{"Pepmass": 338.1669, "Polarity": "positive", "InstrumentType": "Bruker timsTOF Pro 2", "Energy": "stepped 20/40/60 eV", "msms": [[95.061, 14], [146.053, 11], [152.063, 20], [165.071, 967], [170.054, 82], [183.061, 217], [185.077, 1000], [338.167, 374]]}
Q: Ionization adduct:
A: [M+H]+
Q: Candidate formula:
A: C20H20FN3O
Q: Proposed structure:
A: Cn1cc(CCC(=O)NC(c2ccccc2)c2cccc(F)c2)cn1
Q: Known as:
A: N-[(3-fluorophenyl)(phenyl)methyl]-3-(1-methyl-1H-pyrazol-4-yl)propanamide
